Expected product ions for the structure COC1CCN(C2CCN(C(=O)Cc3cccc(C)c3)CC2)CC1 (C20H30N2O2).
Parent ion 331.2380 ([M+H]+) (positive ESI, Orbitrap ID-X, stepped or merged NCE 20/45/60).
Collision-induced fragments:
dominant (over 30%): 84.080 [C5H10N+],331.238 [C20H31N2O2+]
intermediate (5 to 30%): 55.054 [C4H7+],56.049 [C3H6N+],105.070 [C8H9+],124.112 [C8H14N+]
minor (up to 5%): 42.034 [C2H4N+],116.107 [C6H14NO+],128.107 [C7H14NO+],146.096 [C10H12N+],216.138 [C14H18NO+]
